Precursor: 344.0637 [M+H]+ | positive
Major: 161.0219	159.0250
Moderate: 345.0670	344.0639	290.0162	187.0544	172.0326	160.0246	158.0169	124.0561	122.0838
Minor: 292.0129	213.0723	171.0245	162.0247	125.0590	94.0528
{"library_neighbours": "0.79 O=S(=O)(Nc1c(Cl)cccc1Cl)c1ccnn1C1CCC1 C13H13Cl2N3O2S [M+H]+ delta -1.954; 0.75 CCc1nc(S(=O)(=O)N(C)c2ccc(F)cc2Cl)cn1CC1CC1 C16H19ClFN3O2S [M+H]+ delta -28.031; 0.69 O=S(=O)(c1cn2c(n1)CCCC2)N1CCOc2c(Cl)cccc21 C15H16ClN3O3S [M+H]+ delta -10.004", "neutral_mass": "343.0558", "formula": "C14H15ClFN3O2S", "smiles": "Cc1cc(F)cc(Cl)c1NS(=O)(=O)c1ccnn1C1CCC1", "instrument": "Bruker timsTOF Pro 2", "collision_energy": "stepped 20/40/60 eV", "ccs": "168.4"}
